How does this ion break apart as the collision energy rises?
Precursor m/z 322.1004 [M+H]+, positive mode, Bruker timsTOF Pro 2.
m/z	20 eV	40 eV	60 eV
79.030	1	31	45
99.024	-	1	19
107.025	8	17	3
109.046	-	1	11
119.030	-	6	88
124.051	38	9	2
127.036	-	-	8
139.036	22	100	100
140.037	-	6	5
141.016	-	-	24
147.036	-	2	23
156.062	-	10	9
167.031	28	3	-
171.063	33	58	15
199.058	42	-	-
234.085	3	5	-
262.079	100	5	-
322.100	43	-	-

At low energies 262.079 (C13H10F2N3O+) dominates the spectrum; 139.036 (C8H5F2+) does so at high energies.
{"fragments": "262.079 C13H10F2N3O+; 199.058 C10H9F2O2+; 171.063 C9H9F2O+; 167.031 C9H5F2O+; 139.036 C8H5F2+", "formula": "C15H13F2N3O3", "smiles": "COC(=O)C(C)(NC(=O)c1cnccn1)c1cc(F)ccc1F"}
